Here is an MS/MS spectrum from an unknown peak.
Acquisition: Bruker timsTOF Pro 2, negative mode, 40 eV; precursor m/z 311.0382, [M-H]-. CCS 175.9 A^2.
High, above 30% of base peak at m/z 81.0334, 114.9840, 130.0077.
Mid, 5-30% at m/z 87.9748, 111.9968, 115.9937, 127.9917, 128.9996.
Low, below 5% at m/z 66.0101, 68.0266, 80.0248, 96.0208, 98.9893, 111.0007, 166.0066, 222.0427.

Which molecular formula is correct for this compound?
C12H13ClN4O2S
Suggested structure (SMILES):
CS(=O)c1nncn1CC(=O)NCc1ccc(Cl)cc1
